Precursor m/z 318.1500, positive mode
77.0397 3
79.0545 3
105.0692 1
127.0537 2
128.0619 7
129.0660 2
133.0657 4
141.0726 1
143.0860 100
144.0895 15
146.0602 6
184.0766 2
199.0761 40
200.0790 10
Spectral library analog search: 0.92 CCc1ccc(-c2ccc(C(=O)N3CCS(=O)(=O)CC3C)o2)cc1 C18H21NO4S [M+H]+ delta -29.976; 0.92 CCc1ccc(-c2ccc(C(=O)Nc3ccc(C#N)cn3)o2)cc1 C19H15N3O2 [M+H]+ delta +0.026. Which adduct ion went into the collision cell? [M+H-H2O]+. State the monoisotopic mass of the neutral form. 335.1521. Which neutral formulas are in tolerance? C13H23ClFN5O2 (+2.6 ppm), C21H21NO3 (+3.4 ppm), C13H22F5NO3 (+3.9 ppm), C19H18FN5 (-4.0 ppm), C16H30ClNS2 (+7.4 ppm); 42 CHNOPSFCl formulas within 10 ppm. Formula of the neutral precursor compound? C21H21NO3. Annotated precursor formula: C21H20NO2+. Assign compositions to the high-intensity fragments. 199.0761 C13H11O2+, 143.0860 C11H11+, 128.0619 C10H8+. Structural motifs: amide; alcohol; benzene ring; furan. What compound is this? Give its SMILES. CCc1ccc(-c2ccc(C(=O)Nc3cc(CO)ccc3C)o2)cc1. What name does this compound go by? 5-(4-ethylphenyl)-N-[5-(hydroxymethyl)-2-methylphenyl]furan-2-carboxamide. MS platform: Bruker timsTOF Pro 2. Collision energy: 40 eV. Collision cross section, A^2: 182.3.
